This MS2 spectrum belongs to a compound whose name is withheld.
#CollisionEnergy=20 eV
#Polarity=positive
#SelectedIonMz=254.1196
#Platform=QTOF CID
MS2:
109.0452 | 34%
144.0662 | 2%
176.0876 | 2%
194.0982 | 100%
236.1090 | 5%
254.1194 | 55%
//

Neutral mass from [M+H]+: 254.1196 - 1.0073 = 253.1123 Da.
Even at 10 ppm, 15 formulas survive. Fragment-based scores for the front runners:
C13H16FNO3 +3.6 ppm, 100%
C7H17FN5O2P +7.6 ppm, 71%
C6H13F2N7O2 +9.7 ppm, 95%
C10H20FNO3S -9.8 ppm, 72%
C13H16FNO3 (+3.6 ppm, RDBE 6) gives the best fit to the product ions.
Key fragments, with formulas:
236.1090 C13H15FNO2+, loss of water (H2O)
194.0982 C11H13FNO+, loss of C2H4O2
109.0452 C7H6F+, loss of C6H11NO3; fluorobenzyl
Which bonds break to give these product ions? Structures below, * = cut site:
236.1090 *C1CC(C(=O)OC)N(Cc2cccc(F)c2)C1
194.0982 *C1CC(O)CN1Cc1cccc(F)c1
109.0452 *Cc1cccc(F)c1
The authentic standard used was rac-methyl (2R,4R)-1-[(3-fluorophenyl)methyl]-4-hydroxypyrrolidine-2-carboxylate, C13H16FNO3, SMILES COC(=O)C1CC(O)CN1Cc1cccc(F)c1.
